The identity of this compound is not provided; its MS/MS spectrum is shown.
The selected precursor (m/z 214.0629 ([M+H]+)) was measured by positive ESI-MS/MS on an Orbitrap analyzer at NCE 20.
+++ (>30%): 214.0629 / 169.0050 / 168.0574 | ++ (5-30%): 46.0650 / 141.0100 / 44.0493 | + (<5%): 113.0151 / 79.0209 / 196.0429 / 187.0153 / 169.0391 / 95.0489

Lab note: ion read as [M+H]+, so M = 214.0629 - 1.0073 = 213.0556 Da.
Accurate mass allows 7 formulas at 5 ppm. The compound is C10H12ClNO2 (-0.2 ppm, 5 rings plus double bonds).
Formulas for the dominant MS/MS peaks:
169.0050 C8H6ClO2+, loss of dimethylamine or ethylamine (C2H7N)
168.0574 C9H11ClN+, loss of formic acid (or H2O + CO) (CH2O2)
141.0100 C7H6ClO+, loss of C3H7NO
46.0650 C2H8N+, loss of C8H5ClO2
44.0493 C2H6N+, loss of C8H7ClO2
Observed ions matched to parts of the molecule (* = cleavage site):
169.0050 *C(C(=O)O)c1ccccc1Cl
168.0574 *C(c1ccccc1Cl)N(C)C
The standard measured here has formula C10H12ClNO2 and structure CN(C)C(C(=O)O)c1ccccc1Cl.
